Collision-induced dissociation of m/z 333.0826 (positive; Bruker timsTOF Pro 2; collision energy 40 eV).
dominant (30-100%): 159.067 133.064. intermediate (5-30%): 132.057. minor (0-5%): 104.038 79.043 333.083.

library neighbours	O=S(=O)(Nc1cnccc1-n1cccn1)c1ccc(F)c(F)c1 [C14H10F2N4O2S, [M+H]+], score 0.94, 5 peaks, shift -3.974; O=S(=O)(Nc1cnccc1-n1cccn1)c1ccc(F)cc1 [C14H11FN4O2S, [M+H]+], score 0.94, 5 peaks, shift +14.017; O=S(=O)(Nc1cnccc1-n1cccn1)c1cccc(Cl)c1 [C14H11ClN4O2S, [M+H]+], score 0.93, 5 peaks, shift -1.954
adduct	[M+H]+
formula	C15H13FN4O2S
smiles	n1cccn1-c1ccncc1NS(=O)(=O)c1ccc(C)cc1F
